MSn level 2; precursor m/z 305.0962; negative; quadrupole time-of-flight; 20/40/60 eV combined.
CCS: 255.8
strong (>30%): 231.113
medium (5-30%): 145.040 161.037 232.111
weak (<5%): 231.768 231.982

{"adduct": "[M-H]-", "candidate_formulas": "C15H18N2O3S (-1.1 ppm), C10H21F3N2OS2 (-4.1 ppm), C7H17ClF2N6O3 (+5.2 ppm), C9H20F2N2O5S (-8.6 ppm), C11H18N2O8 (-9.3 ppm); 52 CHNOPSFCl formulas within 10 ppm", "formula": "C15H18N2O3S", "fragments": "145.040 C8H5N2O-", "smiles": "CC(C)CCn1c(SCC(=O)O)nc2ccccc2c1=O"}
